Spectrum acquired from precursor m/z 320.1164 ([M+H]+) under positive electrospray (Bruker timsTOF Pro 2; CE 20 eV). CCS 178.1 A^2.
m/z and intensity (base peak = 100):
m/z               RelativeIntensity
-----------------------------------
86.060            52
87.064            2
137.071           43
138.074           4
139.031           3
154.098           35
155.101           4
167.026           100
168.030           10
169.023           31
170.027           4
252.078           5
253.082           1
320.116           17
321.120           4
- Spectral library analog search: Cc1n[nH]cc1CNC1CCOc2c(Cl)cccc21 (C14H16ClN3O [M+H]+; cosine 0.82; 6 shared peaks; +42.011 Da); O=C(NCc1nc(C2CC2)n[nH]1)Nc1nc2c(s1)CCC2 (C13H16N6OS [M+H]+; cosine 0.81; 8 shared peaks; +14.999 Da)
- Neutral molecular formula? C16H18ClN3O2
- Annotated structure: O=C(CCCn1cccn1)NC1CCOc2c(Cl)cccc21
- Compound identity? N-(8-chloro-3,4-dihydro-2H-1-benzopyran-4-yl)-4-(1H-pyrazol-1-yl)butanamide
